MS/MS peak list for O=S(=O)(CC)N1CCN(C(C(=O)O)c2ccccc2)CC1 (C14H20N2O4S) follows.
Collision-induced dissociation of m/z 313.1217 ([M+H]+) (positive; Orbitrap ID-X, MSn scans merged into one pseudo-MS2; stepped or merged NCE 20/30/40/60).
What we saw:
mz,intensity
44.0495,238
77.0385,119
79.0541,999
85.0759,402
86.0837,265
87.0916,77
91.0541,123
95.0491,546
105.0447,84
107.0490,503
118.0650,162
130.0650,73
131.0729,81
132.0807,102
135.0439,661
173.1073,159
175.1230,81
179.0848,792
267.1162,834
313.1216,523
